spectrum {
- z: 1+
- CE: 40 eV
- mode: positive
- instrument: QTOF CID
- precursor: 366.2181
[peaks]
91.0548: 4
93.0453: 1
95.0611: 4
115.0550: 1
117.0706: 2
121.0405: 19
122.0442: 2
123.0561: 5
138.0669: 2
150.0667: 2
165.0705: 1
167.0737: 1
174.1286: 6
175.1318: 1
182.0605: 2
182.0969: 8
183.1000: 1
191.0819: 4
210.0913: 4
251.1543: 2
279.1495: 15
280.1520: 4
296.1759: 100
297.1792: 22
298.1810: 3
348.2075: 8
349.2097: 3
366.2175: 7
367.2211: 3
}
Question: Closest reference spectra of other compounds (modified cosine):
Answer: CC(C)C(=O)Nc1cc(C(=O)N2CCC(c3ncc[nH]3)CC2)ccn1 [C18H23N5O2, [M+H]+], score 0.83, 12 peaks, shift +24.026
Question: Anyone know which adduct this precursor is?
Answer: [M+H]+
Question: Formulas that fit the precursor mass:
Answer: C22H27N3O2 (+1.4 ppm), C14H32ClN7S (-5.5 ppm), C19H31N3O2S (-7.9 ppm), C19H28F5N (-9.2 ppm); 35 CHNOPSFCl formulas within 10 ppm
Question: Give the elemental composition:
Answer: C22H27N3O2
Question: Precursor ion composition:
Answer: C22H28N3O2+
Question: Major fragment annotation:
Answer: 296.1759 C18H22N3O+; 279.1495 C18H19N2O+; 121.0405 C6H5N2O+
Question: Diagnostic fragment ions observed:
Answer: 91.0548 = benzyl/tropylium
Question: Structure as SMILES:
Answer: CC(C)C(=O)Nc1cc(C(=O)N2CCCC2CCc2ccccc2)ccn1
